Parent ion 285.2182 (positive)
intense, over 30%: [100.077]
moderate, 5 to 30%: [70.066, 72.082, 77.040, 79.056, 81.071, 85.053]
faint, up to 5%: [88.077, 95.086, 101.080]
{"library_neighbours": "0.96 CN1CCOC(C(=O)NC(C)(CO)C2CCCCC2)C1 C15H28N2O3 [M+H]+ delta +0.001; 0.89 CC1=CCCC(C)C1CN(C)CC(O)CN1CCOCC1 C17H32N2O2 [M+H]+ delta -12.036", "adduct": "[M+H]+", "formula": "C15H28N2O3", "fragments": "100.077 C5H10NO+; 95.086 C7H11+; 85.053 C4H7NO+; 81.071 C6H9+; 79.056 C6H7+; 77.040 C6H5+; 72.082 C4H10N+; 70.066 C4H8N+", "diagnostic_ions": "100.077 = methylene-morpholinium", "groups": "amide, tertiary amine, morpholine", "smiles": "CC(C)CC1CC(NC(=O)C2CN(C)CCO2)CCO1", "instrument": "Bruker timsTOF Pro 2", "collision_energy": "60 eV", "ccs": "183.8"}
